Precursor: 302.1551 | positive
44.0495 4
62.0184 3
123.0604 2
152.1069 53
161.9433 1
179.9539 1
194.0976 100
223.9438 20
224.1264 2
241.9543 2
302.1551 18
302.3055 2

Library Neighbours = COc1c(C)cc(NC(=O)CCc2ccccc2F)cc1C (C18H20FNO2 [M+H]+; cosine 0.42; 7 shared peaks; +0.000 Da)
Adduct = [M+H]+
Candidate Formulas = C18H20FNO2 (+0.1 ppm), C9H22F2N5O2P (-0.3 ppm), C13H23F4NS (-3.0 ppm), C21H19NO (+3.8 ppm), C13H20F5NO (+4.4 ppm); 13 CHNOPSFCl formulas within 5 ppm
Formula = C18H20FNO2
Fragments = 194.0976 C11H13FNO+; 152.1069 C9H14NO+; 44.0495 C2H6N+
Groups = amide; benzene ring; aryl fluoride
Smiles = Cc1ccc(OCCNC(=O)CCc2ccccc2F)cc1
Instrument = Orbitrap ID-X
Collision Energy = 15% (normalized)
